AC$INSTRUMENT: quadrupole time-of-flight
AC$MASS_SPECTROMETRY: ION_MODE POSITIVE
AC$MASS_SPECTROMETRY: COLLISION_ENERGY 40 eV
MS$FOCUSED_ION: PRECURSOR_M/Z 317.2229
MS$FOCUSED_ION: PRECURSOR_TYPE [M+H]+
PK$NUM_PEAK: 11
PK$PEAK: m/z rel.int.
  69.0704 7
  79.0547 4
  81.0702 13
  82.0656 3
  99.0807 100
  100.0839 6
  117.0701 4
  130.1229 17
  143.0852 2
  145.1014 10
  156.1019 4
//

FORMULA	C19H28N2O2
GROUPS	urea; benzene ring
SMILES	CN(CC1CCOCC1)C(=O)NCCC1Cc2ccccc2C1
